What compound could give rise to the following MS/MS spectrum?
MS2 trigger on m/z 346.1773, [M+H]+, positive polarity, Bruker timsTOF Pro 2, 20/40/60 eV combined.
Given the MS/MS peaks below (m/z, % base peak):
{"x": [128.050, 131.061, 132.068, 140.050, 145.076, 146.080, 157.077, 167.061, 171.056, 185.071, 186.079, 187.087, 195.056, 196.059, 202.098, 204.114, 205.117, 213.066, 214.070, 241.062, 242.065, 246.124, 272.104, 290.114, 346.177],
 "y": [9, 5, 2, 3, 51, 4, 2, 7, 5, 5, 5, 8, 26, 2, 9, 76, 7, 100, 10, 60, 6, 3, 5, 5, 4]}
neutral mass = 345.1689
precursor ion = C18H24N3O4+
fragments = 241.062 C13H9N2O3+; 213.066 C12H9N2O2+; 204.114 C11H14N3O+; 145.076 C9H9N2+; 128.050 C9H6N+
formula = C18H23N3O4
rdbe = 9
groups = carboxylic acid, amide, benzene ring, indole
smiles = CNC(=O)Cn1ccc2ccc(NC(=O)C(C(=O)O)C(C)(C)C)cc21
